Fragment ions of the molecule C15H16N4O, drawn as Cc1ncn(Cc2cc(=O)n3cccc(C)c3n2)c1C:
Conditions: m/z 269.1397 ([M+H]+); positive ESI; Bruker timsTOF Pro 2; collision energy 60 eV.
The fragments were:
|ProductMz|relative abundance|
|:-:|:-:|
|91.055|58|
|92.051|999|
|95.061|121|
|97.077|74|
|109.077|173|
|117.058|122|
|118.053|68|
|119.061|895|
|131.061|58|
|133.077|98|
|144.069|199|
|145.077|531|
